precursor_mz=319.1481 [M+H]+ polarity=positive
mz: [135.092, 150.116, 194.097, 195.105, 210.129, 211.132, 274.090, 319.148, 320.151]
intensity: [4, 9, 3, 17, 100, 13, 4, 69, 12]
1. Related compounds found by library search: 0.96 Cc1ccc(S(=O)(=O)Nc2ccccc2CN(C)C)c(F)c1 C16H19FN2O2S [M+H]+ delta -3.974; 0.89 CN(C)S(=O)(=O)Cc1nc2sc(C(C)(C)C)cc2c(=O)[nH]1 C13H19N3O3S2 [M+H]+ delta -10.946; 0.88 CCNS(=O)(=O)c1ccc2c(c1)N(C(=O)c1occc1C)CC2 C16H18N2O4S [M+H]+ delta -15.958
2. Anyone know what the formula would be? C17H22N2O2S
3. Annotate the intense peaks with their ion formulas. 274.090 C15H16NO2S+; 150.116 C9H14N2+; 135.092 C8H11N2+
4. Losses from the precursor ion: C2H7N (dimethylamine or ethylamine) to 274.090
5. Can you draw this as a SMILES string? c1cccc(NS(=O)(=O)c2ccc(C)cc2C)c1CN(C)C
6. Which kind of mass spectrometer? Bruker timsTOF Pro 2
7. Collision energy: 20 eV
8. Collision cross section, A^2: 169.7
